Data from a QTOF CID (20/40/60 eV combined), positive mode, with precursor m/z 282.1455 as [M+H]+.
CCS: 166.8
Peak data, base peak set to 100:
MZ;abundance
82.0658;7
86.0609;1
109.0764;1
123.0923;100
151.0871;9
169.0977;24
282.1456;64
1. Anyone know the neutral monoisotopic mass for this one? 281.1376
2. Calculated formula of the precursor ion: C13H20N3O4+
3. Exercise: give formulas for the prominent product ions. 151.0871 C8H11N2O+; 123.0923 C7H11N2+; 82.0658 C5H8N+
4. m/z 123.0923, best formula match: C7H11N2+
5. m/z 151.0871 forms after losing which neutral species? C5H9NO3
6. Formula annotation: C13H19N3O4
7. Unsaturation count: 6
8. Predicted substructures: carboxylic acid, amide, morpholine, pyrazole
9. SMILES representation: Cc1nn(C)c(C)c1CC(=O)N1CCOCC1C(=O)O
10. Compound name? 4-[2-(1,3,5-trimethyl-1H-pyrazol-4-yl)acetyl]morpholine-3-carboxylic acid
